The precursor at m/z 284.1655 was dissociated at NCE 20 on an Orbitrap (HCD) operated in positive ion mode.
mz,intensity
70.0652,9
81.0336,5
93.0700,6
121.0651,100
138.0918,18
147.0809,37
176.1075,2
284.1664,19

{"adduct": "[M+H-H2O]+", "formula": "C18H23NO3", "smiles": "CC(O)(CNC(=O)CCCc1ccccc1)Cc1ccco1"}
